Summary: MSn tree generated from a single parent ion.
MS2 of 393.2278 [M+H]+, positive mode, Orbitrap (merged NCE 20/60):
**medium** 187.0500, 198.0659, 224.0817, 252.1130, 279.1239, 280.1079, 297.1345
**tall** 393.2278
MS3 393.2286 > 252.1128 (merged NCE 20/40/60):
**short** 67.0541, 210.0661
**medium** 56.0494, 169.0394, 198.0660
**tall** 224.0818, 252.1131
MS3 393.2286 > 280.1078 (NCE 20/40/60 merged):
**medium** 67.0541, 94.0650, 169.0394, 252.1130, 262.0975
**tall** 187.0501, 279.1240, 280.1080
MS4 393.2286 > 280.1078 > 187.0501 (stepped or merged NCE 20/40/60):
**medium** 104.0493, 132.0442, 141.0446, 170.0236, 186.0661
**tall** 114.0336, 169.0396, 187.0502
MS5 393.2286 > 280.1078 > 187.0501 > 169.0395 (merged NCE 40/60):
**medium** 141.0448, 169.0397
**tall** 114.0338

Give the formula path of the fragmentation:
C23H29N4O2+ -(C8H15NO)-> C15H14N3O+
C23H29N4O2+ -(C7H15N)-> C16H14N3O2+
Formula	C23H28N4O2
Smiles	O=C(NC1CCCCCC1)C1CCCN(c2ncnc3c2oc2ccccc23)C1
